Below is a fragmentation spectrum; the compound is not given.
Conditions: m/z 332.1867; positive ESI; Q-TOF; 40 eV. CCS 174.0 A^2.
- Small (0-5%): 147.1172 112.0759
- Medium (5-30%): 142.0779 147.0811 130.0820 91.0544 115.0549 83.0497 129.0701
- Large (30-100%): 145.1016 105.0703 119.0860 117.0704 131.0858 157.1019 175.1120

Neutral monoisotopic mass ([M+H]+): 332.1867 - 1.0073 = 331.1794 Da
formula_candidates=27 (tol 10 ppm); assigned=C19H25NO4; error=+3.2 ppm; rdbe=8
Identify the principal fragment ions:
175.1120 C12H15O+, loss of C7H11NO3
157.1019 C12H13+, loss of C7H13NO4
145.1016 C11H13+, loss of C8H13NO4
131.0858 C10H11+, loss of C9H15NO4
119.0860 C9H11+, loss of C10H15NO4
117.0704 C9H9+, loss of C10H17NO4
105.0703 C8H9+, loss of C11H17NO4
Likely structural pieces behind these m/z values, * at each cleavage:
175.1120 *C1(c2ccc(C)cc2)CCOCC1
It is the C19H25NO4 compound drawn as Cc1ccc(C2(C(=O)N3CCC(C(=O)O)CC3)CCOCC2)cc1.
